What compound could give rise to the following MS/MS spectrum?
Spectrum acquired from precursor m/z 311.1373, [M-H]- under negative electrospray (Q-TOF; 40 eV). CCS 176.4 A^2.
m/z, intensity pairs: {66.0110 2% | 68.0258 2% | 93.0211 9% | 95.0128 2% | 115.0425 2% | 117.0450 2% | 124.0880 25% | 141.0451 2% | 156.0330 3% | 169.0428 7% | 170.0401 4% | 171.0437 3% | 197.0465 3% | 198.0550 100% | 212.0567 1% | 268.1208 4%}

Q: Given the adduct [M-H]-, what is the neutral mass? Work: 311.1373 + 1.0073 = 312.1446 Da.
36 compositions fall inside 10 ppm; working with C14H16N8O (-0.4 ppm; RDBE 11).
Fragments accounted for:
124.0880 C6H10N3-, loss of C8H5N5O
93.0211 C3HN4-, loss of C11H14N4O
Putative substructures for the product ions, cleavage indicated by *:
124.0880 *c1ncn(C(C)(C)C)n1
Our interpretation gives 1-tert-butyl-N-[2-(2H-1,2,3,4-tetrazol-5-yl)phenyl]-1H-1,2,4-triazole-3-carboxamide (C14H16N8O): CC(C)(C)n1cnc(C(=O)Nc2ccccc2-c2nn[nH]n2)n1
